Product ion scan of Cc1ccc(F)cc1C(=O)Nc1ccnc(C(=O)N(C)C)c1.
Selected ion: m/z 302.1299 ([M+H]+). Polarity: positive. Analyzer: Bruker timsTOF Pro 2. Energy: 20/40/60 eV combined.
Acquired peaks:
Large (30-100%) at m/z 109.0455 [C7H6F+] 137.0406 [C8H6FO+] 302.1306 [C16H17FN3O2+].
Medium (5-30%) at m/z 83.0297 167.0824 229.0780 [C13H10FN2O+].
Small (0-5%) at m/z 94.0295 247.0884 257.0729 [C14H10FN2O2+].
